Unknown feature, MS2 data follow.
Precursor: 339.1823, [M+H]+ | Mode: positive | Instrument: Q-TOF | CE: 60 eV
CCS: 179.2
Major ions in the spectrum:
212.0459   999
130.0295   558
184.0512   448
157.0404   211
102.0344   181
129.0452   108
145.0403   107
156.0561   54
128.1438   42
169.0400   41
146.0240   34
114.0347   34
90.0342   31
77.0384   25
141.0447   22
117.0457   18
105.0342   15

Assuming [M+H]+, what neutral mass results? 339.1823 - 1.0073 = 338.1750 Da.
Elemental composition C19H22N4O2 (+2.2 ppm, RDBE 11), picked from 38 formulas within 10 ppm.
Annotated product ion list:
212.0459 C11H6N3O2+, loss of C8H17N
184.0512 C10H6N3O+, loss of C9H17NO
169.0400 C10H5N2O+, loss of C9H18N2O
156.0561 C9H6N3+, loss of C10H17NO2
128.1438 C8H18N+, loss of C11H5N3O2
The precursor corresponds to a C19H22N4O2 species with structure CC1(C)CCCN(C(=O)c2c[nH]n3c2nc(=O)c2ccccc23)CC1.
